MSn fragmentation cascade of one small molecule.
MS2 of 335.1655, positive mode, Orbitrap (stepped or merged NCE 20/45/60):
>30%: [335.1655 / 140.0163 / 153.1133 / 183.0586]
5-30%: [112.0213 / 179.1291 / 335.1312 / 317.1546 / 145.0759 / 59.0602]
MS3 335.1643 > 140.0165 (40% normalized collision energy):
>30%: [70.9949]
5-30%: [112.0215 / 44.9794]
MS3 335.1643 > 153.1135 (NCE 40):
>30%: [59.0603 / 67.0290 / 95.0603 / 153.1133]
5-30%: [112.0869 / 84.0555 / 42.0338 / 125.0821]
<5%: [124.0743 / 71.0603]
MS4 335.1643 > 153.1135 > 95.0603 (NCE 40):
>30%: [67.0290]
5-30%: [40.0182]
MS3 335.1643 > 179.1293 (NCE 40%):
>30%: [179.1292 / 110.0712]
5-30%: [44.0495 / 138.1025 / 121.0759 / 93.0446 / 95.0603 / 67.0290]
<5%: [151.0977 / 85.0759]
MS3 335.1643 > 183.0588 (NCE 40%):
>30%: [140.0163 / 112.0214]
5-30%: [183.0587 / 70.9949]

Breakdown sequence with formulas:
C15H23N6OS+ -(C9H17N5)-> C6H6NOS+
C15H23N6OS+ -(C8H10N2OS)-> C7H13N4+ -(C2H6N2)-> C5H7N2+
C15H23N6OS+ -(C6H8N2OS)-> C9H15N4+
C15H23N6OS+ -(C7H12N4)-> C8H11N2OS+
Precursor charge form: [M+H]+. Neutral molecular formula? C15H22N6OS. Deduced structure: N(CC)c1cc(NCCNC(=O)c2sc(C)nc2C)nc(C)n1.
